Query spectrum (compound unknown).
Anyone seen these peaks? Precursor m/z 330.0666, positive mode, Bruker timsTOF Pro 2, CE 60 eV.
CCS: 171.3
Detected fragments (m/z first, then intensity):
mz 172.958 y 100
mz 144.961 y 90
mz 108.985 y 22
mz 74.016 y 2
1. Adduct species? [M+H]+
2. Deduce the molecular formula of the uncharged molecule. C15H17Cl2NO3
3. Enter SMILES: O=C(O)CC1CCCN(C(=O)c2ccc(Cl)cc2Cl)CC1
